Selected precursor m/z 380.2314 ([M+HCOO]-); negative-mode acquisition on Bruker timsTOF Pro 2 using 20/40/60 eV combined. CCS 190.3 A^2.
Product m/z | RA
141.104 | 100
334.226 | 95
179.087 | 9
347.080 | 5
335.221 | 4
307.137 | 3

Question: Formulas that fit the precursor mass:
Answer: C14H30FN5O3 (-0.2 ppm), C16H34ClN3O2 (-2.3 ppm), C17H29N5O2 (+3.2 ppm), C17H37NOS2 (+4.6 ppm), C12H27F2N9 (-7.6 ppm); 10 CHNOPSFCl formulas within 10 ppm
Question: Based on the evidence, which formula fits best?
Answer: C17H29N5O2
Question: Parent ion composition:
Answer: C18H30N5O4-
Question: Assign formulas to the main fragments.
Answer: 334.226 C17H28N5O2-; 141.104 C7H13N2O-
Question: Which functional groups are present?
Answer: amide; urea; piperidine; pyrazole
Question: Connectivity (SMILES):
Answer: Cc1nn(C)c(C)c1CC(C)NC(=O)N1CCCC(CC(N)=O)C1
Question: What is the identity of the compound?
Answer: 3-(carbamoylmethyl)-N-[1-(1,3,5-trimethyl-1H-pyrazol-4-yl)propan-2-yl]piperidine-1-carboxamide
